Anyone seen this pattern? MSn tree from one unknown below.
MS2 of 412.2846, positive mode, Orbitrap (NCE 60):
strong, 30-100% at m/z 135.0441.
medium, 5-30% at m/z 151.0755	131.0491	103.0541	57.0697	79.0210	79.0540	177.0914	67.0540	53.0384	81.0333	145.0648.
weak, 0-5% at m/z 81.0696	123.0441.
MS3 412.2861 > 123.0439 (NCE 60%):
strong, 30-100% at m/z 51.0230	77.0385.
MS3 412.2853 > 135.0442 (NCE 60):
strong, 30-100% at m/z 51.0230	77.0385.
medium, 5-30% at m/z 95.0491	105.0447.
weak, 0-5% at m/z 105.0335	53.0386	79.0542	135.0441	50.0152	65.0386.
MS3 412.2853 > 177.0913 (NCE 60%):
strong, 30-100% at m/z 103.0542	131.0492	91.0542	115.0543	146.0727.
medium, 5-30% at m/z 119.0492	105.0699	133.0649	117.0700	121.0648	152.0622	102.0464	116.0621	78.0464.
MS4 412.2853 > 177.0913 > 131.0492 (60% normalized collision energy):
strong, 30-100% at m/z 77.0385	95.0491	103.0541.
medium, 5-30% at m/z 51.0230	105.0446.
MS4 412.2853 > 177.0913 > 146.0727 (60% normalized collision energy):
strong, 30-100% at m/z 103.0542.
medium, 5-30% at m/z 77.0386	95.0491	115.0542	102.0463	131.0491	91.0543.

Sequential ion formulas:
C26H38NO3+ -(C19H31NO)-> C7H7O2+
C26H38NO3+ -(C18H31NO)-> C8H7O2+
C26H38NO3+ -(C15H25NO)-> C11H13O2+ -(C2H6O)-> C9H7O+
C26H38NO3+ -(C15H25NO)-> C11H13O2+ -(CH3O)-> C10H10O+
Ion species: [M+H]+. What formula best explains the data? C26H37NO3. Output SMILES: CC(C)CNC(=O)C=CC=CCCCCCCCCC=Cc1ccc2c(c1)OCO2. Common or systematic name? Brachystamide b. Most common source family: Piperaceae.
